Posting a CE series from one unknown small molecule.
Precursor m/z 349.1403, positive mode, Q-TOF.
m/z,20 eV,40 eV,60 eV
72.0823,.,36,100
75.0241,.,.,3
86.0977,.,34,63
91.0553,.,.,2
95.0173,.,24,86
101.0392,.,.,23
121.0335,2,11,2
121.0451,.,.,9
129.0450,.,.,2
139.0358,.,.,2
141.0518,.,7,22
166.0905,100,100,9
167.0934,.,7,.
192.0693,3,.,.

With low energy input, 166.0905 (C6H16NO2S+) is the prominent product ion; with high energy input, 72.0823 (C4H10N+) is.
Note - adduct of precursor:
[M+H]+
Formula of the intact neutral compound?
C15H22F2N2O3S
Identify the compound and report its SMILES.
C(=O)(NCCc1cccc(F)c1F)N(CC)C(C)CS(C)(=O)=O
What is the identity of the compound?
1-[2-(2,3-difluorophenyl)ethyl]-3-ethyl-3-(1-methanesulfonylpropan-2-yl)urea
